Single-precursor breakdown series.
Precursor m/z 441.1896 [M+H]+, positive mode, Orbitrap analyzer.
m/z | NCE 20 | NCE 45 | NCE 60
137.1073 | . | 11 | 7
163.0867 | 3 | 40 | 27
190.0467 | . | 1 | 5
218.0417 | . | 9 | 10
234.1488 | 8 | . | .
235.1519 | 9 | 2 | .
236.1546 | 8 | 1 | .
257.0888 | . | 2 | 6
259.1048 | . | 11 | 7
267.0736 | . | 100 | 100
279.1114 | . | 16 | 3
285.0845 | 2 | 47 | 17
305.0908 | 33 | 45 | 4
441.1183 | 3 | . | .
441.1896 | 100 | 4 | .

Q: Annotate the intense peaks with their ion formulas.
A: 305.0908 C16H12F3N2O+, 285.0845 C16H11F2N2O+, 279.1114 C15H14F3N2+, 163.0867 C9H11N2O+, 137.1073 C8H13N2+
Q: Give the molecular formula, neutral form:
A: C24H23F3N4O
Q: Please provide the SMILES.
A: CC(C)c1ccc(NC(=O)c2c(-c3cc(F)ccc3F)ccnc2N2CCC(F)C2)cn1
Q: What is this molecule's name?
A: Nav1.1 activator 1
